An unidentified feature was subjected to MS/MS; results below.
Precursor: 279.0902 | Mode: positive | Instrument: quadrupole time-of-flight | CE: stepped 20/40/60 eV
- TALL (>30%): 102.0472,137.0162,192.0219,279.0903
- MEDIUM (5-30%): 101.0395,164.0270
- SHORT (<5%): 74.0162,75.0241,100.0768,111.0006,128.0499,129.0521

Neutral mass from [M+H]+: 279.0902 - 1.0073 = 278.0829 Da.
formula_candidates=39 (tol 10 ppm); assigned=C14H15ClN2O2; error=+2.6 ppm; rdbe=8
With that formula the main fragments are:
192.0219 C10H7ClNO+, loss of morpholine (C4H9NO)
164.0270 C9H7ClN+, loss of C5H9NO2
75.0241 C6H3+, loss of C8H13ClN2O2
Cleaved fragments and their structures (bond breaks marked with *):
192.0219 *Cc1coc(-c2cccc(Cl)c2)n1
75.0241 *c1cccc(*)c1
Compound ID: 4-{[2-(3-chlorophenyl)-1,3-oxazol-4-yl]methyl}morpholine; molecular formula C14H15ClN2O2; SMILES Clc1cccc(-c2nc(CN3CCOCC3)co2)c1
